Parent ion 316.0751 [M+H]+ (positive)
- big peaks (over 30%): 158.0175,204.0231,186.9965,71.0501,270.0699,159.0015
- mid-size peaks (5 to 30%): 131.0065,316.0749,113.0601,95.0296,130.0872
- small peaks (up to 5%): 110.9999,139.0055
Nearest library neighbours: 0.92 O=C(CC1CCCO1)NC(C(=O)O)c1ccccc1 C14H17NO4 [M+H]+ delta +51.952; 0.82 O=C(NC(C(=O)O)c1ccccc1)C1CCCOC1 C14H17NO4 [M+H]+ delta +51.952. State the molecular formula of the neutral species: C14H15ClFNO4. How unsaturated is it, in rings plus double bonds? 7. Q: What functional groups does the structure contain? carboxylic acid; amide; benzene ring; aryl fluoride; aryl chloride. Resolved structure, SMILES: OC(=O)C(NC(=O)CC1CCCO1)c1ccc(Cl)c(F)c1. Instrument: Bruker timsTOF Pro 2. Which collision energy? 20/40/60 eV combined. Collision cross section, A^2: 172.8.
